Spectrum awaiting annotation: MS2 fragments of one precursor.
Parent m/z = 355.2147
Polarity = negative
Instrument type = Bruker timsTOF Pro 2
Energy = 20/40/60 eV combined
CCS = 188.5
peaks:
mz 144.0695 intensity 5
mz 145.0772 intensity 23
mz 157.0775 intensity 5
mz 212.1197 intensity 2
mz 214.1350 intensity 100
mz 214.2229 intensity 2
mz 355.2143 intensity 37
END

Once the [M-H]- adduct is accounted for, M = 355.2147 + 1.0073 = 356.2220 Da.
At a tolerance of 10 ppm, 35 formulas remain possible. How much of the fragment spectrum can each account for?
C13H28N10S +0.2 ppm, 97%
C20H28N4O2 +2.1 ppm, 99%
C15H26F2N8 -8.1 ppm, 97%
C16H24N10 +9.6 ppm, 99%
No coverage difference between C20H28N4O2 and C16H24N10 was observed; formula = C20H28N4O2 (+2.1 ppm, RDBE 9).
With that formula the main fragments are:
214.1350 C13H16N3-, loss of C7H11NO2
157.0775 C10H9N2-, loss of C10H18N2O2
145.0772 C9H9N2-, loss of C11H18N2O2
144.0695 C9H8N2-, loss of C11H19N2O2
Possible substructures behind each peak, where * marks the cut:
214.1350 *N1CCCC(c2nc3ccc(C)cc3[nH]2)C1
145.0772 *C(*)c1nc2ccc(C)cc2[nH]1
144.0695 *C(*)c1nc2ccc(C)cc2[nH]1
The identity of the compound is CCNC(=O)CCCC(=O)N1CCCC(c2nc3ccc(C)cc3[nH]2)C1, formula C20H28N4O2.
